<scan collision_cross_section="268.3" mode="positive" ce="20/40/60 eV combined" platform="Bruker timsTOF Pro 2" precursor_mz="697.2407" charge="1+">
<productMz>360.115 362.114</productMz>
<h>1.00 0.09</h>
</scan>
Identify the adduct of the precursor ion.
[2M+Na]+
Determine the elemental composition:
C19H19N3OS
